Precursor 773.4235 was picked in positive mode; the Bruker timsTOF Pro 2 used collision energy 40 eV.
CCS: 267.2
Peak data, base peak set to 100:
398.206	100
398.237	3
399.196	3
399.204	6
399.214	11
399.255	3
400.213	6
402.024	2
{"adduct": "[2M+Na]+", "formula": "C20H29N3O4", "precursor_ion": "C40H58N6NaO8+", "groups": "amide, methoxy, pyridine, piperidine", "smiles": "COCCC1(C(=O)N2CCC(Oc3ccnc(C(N)=O)c3)CC2)CCCC1"}
